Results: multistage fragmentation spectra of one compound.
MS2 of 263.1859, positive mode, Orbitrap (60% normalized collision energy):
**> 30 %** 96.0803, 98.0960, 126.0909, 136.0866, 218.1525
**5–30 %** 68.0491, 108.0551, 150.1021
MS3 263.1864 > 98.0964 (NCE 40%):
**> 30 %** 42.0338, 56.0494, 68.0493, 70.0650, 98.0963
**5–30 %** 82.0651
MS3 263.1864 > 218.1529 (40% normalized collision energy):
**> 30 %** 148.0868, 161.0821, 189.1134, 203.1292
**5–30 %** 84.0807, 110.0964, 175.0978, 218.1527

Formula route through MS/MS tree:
C14H23N4O+ -(C8H11N3O)-> C6H12N+
Ionization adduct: [M+H]+. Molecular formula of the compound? C14H22N4O. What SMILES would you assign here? C1(C)CN(C2COC2)CC(C)N1c1ccc(N)nc1.
